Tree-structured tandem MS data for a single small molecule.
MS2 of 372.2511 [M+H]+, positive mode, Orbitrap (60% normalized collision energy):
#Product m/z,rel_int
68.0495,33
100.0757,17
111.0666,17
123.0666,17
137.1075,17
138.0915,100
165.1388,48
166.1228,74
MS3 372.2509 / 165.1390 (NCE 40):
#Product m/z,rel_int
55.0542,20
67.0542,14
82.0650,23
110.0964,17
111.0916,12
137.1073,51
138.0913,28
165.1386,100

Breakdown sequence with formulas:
C19H30N7O+, minus C9H13N5O gives C10H17N2+
Formula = C19H29N7O
Smiles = Cc1cc(C)n(Cc2nnc(N3CCC(N4CCCCC4=O)CC3)n2C)n1
